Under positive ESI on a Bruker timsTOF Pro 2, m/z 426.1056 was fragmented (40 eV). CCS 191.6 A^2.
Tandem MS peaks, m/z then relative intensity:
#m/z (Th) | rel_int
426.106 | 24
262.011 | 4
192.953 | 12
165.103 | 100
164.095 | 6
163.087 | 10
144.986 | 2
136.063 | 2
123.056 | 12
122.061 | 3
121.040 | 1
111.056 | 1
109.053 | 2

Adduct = [M+H]+
Formula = C19H21ClFN3O3S
Groups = aniline nitrogen; sulfonamide; benzene ring; pyridine; pyrrolidine; aryl fluoride; aryl chloride
Smiles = Clc1ccc(S(=O)(=O)N2CCC(Oc3cccnc3N3CCCC3)C2)c(F)c1
Name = 3-{[1-(4-chloro-2-fluorobenzenesulfonyl)pyrrolidin-3-yl]oxy}-2-(pyrrolidin-1-yl)pyridine
